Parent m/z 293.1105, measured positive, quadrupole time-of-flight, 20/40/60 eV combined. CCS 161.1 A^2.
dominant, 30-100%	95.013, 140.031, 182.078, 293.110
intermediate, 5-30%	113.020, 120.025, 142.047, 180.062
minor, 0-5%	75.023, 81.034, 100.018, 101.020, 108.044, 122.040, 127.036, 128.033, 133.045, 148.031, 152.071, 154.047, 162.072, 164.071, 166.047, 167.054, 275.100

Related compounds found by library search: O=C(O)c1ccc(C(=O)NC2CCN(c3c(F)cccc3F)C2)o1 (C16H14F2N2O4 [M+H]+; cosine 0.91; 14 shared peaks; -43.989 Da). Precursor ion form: [M+H]+. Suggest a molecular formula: C15H14F2N2O2. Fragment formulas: 182.078 C10H10F2N+, 180.062 C10H8F2N+, 142.047 C7H6F2N+, 140.031 C7H4F2N+, 127.036 C7H5F2+, 120.025 C7H3FN+, 113.020 C6H3F2+, 95.013 C5H3O2+. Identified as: N-[1-(2,4-difluorophenyl)pyrrolidin-3-yl]furan-2-carboxamide. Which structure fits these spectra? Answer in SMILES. O=C(NC1CCN(c2ccc(F)cc2F)C1)c1ccco1.
